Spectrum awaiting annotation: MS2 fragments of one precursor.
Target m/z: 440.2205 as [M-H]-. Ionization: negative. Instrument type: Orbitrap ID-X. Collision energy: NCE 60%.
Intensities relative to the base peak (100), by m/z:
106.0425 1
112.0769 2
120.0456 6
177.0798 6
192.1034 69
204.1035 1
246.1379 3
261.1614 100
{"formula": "C24H31N3O5", "name": "N1-(3,5-DIMETHOXYPHENYL)-N3-[(3-METHOXYPHENYL)METHYL]-3-METHYLPIPERIDINE-1,3-DICARBOXAMIDE", "smiles": "c1(NC(=O)N2CCCC(C)(C(=O)NCc3cccc(OC)c3)C2)cc(OC)cc(OC)c1"}
